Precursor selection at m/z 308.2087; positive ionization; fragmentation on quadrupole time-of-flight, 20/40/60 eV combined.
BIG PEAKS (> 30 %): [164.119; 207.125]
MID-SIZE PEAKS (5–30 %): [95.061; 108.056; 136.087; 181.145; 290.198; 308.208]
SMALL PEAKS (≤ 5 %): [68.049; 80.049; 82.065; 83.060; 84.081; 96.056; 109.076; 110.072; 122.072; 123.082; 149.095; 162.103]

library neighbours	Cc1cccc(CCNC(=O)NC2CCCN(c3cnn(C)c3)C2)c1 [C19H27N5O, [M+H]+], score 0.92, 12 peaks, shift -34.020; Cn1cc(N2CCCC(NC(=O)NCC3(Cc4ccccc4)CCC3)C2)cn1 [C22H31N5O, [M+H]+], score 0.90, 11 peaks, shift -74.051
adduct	[M+H]+
formula	C15H25N5O2
diagnostic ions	84.081 = tetrahydropyridinium (piperidine type)
name	3-(2-cyclopropyl-2-hydroxyethyl)-1-[1-(1-methyl-1H-pyrazol-4-yl)piperidin-3-yl]urea
smiles	Cn1cc(N2CCCC(NC(=O)NCC(O)C3CC3)C2)cn1
